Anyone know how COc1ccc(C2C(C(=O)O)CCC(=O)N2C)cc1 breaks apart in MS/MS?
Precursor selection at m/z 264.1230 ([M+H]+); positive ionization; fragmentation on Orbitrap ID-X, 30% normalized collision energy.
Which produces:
173.0598 100
147.0803 43
215.0706 16
220.1335 6
121.0645 5
246.1127 4
204.1017 4
218.1179 3
187.0761 3
